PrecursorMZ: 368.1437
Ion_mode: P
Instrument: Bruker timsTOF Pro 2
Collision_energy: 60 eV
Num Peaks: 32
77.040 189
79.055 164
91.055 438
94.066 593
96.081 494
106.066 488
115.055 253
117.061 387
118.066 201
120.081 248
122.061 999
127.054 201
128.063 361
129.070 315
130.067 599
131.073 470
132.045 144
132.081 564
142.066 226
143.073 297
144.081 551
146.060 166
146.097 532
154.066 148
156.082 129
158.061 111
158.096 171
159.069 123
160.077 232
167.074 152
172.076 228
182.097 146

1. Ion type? [M+H]+
2. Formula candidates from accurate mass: C20H21N3O2S (+2.7 ppm), C11H25Cl2F2N5O2 (+3.0 ppm), C12H25F4N3OS2 (-3.0 ppm), C12H19F6N3O3 (+9.2 ppm); 86 CHNOPSFCl formulas within 10 ppm
3. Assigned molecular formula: C20H21N3O2S
4. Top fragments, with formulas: 130.067 C9H8N+, 122.061 C7H8NO+, 94.066 C6H8N+
5. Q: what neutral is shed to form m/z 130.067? C11H14N2O2S
6. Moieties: amide; lactam; thioether; benzene ring; pyridine
7. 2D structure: O=C(Nc1cccc(CSc2ccccn2)c1)C1CC(=O)N(C2CC2)C1
